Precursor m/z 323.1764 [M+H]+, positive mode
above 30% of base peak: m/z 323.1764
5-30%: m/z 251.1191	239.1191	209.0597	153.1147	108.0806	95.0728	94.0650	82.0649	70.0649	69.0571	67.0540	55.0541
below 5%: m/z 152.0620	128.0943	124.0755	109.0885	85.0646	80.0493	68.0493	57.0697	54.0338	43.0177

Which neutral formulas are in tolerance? C17H23FN2O3 (-0.5 ppm), C14H24F2N2O4 (-4.0 ppm), C17H26ClF3 (+5.0 ppm); 15 CHNOPSFCl formulas within 5 ppm. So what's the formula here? C17H23FN2O3. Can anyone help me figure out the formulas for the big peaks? 239.1191 C12H16FN2O2+, 153.1147 C9H15NO+, 108.0806 C7H10N+, 82.0649 C5H8N+, 70.0649 C4H8N+. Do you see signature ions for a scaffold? 70.0649 = pyrrolinium (proline/pyrrolidine immonium). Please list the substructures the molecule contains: amide, tertiary amine, benzene ring, pyrrolidine, aryl fluoride. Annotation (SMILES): O=C(COc1ccc(F)cc1)NC1CCN(C2CCOCC2)C1. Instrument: Orbitrap ID-X, MSn scans merged into one pseudo-MS2. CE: stepped or merged NCE 20/40/45/60.
